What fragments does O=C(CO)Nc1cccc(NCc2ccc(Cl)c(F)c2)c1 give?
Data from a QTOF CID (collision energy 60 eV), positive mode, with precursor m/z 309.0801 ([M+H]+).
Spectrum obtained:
strong (>30%): 143.0063
medium (5-30%): 116.9906 108.0687 108.0372 107.0296
weak (<5%): 92.0498 83.0295
CCS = 174.6
